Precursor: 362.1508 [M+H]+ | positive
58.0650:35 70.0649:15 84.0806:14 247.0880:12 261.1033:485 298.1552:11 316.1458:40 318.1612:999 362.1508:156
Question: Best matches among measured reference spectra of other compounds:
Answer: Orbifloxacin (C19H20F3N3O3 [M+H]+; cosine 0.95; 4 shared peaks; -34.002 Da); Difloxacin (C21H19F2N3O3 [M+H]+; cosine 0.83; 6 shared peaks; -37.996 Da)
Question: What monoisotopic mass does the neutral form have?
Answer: 361.1438
Question: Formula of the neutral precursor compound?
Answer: C18H20FN3O4
Question: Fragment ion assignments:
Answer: 318.1612 C17H21FN3O2+; 316.1458 C17H19FN3O2+; 261.1033 C14H14FN2O2+
Question: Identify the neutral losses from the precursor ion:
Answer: CO2 (carbon dioxide) to 318.1612; CH2O2 (formic acid (or H2O + CO)) to 316.1458
Question: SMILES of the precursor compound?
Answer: CC1COc2c(N3CCN(C)CC3)c(F)cc3c(=O)c(C(=O)O)cn1c23
Question: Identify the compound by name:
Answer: Levofloxacin
Question: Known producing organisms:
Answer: Streptomyces hygroscopicus
Question: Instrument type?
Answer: Orbitrap ID-X
Question: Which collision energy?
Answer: NCE 30%
